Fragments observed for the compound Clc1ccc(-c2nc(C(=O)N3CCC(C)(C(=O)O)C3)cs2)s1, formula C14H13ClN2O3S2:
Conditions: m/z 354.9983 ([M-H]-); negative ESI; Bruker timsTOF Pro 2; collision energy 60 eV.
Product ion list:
80.9794 [53] [C4HS-]
81.9749 [20] [C3NS-]
105.9746 [21]
116.9566 [100] [C4H2ClS-]
123.9441 [32]
168.0477 [9]
199.9396 [30] [C7H3ClNS2-]
